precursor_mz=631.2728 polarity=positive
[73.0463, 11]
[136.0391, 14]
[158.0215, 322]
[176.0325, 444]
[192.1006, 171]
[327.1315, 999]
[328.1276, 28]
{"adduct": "[2M+Na]+", "formula": "C16H20N2O4", "precursor_ion": "C32H40N4NaO8+", "groups": "carboxylic acid, amide, pyridine, pyrrolidine", "smiles": "O=C(O)C1CC2CCCCC2N1C(=O)Cn1ccccc1=O", "name": "1-[2-(2-oxo-1,2-dihydropyridin-1-yl)acetyl]-octahydro-1H-indole-2-carboxylic acid", "instrument": "Bruker timsTOF Pro 2", "collision_energy": "60 eV", "ccs": "233.7"}
